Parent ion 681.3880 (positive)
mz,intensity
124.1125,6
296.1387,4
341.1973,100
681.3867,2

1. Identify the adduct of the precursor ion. [2M+H]+
2. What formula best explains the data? C19H24N4O2
3. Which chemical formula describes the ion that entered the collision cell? C38H49N8O4+
4. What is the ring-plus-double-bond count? 10
5. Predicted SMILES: CN(C)C(=O)c1cccc(-c2noc(C34CCCN(CCC3)C4)n2)c1
6. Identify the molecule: 3-(5-{1-azabicyclo[3.3.1]nonan-5-yl}-1,2,4-oxadiazol-3-yl)-N,N-dimethylbenzamide
7. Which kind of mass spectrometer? Bruker timsTOF Pro 2
8. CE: 20/40/60 eV combined
9. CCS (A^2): 261.4
